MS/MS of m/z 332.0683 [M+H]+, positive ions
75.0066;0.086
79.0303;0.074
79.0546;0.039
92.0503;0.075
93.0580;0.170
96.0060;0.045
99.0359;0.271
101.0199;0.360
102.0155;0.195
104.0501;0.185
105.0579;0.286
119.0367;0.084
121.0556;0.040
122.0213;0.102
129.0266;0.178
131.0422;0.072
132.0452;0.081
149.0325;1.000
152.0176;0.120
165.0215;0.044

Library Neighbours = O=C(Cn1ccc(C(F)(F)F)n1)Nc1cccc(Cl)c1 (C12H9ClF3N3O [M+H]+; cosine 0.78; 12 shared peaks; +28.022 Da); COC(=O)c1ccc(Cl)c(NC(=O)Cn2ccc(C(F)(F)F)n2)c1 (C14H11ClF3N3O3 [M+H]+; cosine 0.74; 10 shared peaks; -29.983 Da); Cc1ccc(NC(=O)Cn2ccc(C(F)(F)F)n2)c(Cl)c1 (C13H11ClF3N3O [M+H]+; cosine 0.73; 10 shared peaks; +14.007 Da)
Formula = C13H12F3N3O2S
Fragments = 149.0325 C5H4F3N2+; 119.0367 C7H5NO+; 102.0155 C4H2F2N+
Groups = amide; benzene ring; pyrazole; trifluoromethyl
Smiles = CS(=O)c1cccc(NC(=O)Cn2ccc(C(F)(F)F)n2)c1
Instrument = Bruker timsTOF Pro 2
Collision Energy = 60 eV
Ccs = 171.3
